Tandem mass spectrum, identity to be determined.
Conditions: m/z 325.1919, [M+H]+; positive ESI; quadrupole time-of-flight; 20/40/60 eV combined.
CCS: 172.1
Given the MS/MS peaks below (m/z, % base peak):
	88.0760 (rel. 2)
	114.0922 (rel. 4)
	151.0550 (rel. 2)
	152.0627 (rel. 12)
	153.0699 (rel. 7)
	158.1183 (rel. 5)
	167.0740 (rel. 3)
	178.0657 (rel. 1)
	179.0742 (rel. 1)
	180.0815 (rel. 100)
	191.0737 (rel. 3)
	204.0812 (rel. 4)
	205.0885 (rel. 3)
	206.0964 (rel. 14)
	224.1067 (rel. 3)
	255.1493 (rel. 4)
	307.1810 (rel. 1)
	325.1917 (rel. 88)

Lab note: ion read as [M+H]+, so M = 325.1919 - 1.0073 = 324.1846 Da.
Neutral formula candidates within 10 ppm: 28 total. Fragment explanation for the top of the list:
C11H26FN6O2P +2.3 ppm, 83%
C20H24N2O2 +2.6 ppm, 97%
C10H22F2N8O2 +3.8 ppm, 85%
C12H28N4O4S +4.6 ppm, 92%
C15H30FO4P -6.0 ppm, 74%
Given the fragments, C20H24N2O2 is the most plausible formula (+2.6 ppm; RDBE 10).
Annotated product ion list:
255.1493 C16H19N2O+, loss of C4H6O
206.0964 C15H12N+, loss of C5H13NO2
205.0885 C15H11N+, loss of C5H14NO2
204.0812 C15H10N+, loss of C5H15NO2
180.0815 C13H10N+, loss of C7H15NO2
158.1183 C8H16NO2+, loss of C12H9N
114.0922 C6H12NO+, loss of C14H13NO
Candidate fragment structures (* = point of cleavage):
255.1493 *N(C)CC(O)Cn1c2ccccc2c2ccccc21
206.0964 *CC(*)Cn1c2ccccc2c2ccccc21
205.0885 *CC(*)Cn1c2ccccc2c2ccccc21
204.0812 *CC(*)Cn1c2ccccc2c2ccccc21
Identified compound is 3-{[3-(9H-carbazol-9-yl)-2-hydroxypropyl](methyl)amino}cyclobutan-1-ol; C20H24N2O2; CN(CC(O)Cn1c2ccccc2c2ccccc21)C1CC(O)C1
